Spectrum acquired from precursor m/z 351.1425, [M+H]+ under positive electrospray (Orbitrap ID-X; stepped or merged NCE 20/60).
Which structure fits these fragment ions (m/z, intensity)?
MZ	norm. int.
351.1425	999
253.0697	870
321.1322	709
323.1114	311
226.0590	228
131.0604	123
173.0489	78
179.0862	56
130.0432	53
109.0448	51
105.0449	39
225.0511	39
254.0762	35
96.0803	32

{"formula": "C17H17F3N4O", "smiles": "c1cc(-c2nc(N3CCC4(CCO4)CC3)cc(C(F)(F)F)n2)ccn1"}
